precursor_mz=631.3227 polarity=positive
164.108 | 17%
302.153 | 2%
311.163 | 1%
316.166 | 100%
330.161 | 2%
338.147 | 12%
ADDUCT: [2M+H]+
FORMULA: C17H21N3O3
FRAGMENTS: 316.166 C17H22N3O3+; 164.108 C10H14NO+
SMILES: n1oc(CCNC(=O)N2Cc3ccccc3OCC2C)cc1C
INSTRUMENT: Bruker timsTOF Pro 2
COLLISION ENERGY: 20 eV
CCS: 239.9
